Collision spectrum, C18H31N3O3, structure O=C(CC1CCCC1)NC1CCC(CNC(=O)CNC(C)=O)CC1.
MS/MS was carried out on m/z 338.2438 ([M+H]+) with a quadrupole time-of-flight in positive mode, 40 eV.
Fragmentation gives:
67.0545 4% | 72.0444 3% | 75.0554 5% | 83.0856 11% | 87.0553 8% | 95.0858 79% | 100.0396 11% | 111.0808 5% | 112.1124 100% | 128.1076 44% | 129.1391 3% | 169.1344 91% | 186.1612 5% | 222.1863 24% | 239.2128 10%
CCS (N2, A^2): 184.3
